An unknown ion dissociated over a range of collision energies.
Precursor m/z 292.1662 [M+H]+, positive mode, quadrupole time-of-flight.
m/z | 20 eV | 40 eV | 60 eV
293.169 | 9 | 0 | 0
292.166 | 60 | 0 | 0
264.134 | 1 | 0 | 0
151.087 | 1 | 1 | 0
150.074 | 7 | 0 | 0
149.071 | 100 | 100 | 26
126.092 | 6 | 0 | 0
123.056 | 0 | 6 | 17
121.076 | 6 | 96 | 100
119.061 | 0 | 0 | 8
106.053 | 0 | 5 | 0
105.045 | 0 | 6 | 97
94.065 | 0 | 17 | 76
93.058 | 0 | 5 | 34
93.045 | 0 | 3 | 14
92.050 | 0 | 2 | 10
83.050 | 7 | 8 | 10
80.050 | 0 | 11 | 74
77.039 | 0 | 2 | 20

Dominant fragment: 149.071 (C8H9N2O+) at low energy, 121.076 (C7H9N2+) at high energy.
Predicted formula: C15H21N3O3. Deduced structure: Cn1ncc(C(=O)N2CCOC3(CCOC3)C2)c1C1CC1.
